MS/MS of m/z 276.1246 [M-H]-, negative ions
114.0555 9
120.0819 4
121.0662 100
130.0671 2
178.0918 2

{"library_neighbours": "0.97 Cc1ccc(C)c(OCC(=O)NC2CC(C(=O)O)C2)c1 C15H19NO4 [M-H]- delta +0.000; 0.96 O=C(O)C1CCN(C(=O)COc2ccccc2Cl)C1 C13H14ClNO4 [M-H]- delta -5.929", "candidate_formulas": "C8H19N7O2S (-0.8 ppm), C15H19NO4 (+1.7 ppm), C16H15N5 (-3.1 ppm), C13H24FNS2 (-5.6 ppm), C6H18F3N7S (+8.0 ppm); 15 CHNOPSFCl formulas within 10 ppm", "formula": "C15H19NO4", "smiles": "Cc1cccc(C)c1OCC(=O)N1CCC(C(=O)O)C1", "name": "1-[2-(2,6-dimethylphenoxy)acetyl]pyrrolidine-3-carboxylic acid", "instrument": "Bruker timsTOF Pro 2", "collision_energy": "40 eV"}
